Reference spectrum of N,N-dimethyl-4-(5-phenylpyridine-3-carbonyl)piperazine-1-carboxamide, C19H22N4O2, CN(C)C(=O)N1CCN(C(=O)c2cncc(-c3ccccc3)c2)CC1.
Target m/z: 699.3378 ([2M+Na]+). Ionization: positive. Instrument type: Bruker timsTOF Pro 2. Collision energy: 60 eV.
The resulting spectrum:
+++ (> 30 %): m/z 182.0614
++ (5–30 %): m/z 72.0433, 140.0696, 154.0666, 162.0340, 184.0772, 294.1229
Ion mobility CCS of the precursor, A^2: 256.1
